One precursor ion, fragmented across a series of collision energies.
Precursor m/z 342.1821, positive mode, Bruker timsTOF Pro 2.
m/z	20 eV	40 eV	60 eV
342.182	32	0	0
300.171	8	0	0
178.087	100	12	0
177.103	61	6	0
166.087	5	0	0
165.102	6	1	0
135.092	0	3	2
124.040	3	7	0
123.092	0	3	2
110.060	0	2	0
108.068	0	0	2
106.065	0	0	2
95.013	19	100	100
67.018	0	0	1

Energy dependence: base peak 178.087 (C10H12NO2+) at low CE -> 95.013 (C5H3O2+) at high CE.
{"adduct": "[M+H]+", "fragments": "178.087 C10H12NO2+, 177.103 C10H13N2O+, 95.013 C5H3O2+", "formula": "C19H23N3O3", "smiles": "CC(=O)Nc1cc(NC2CCN(C(=O)c3ccoc3)CC2)ccc1C"}
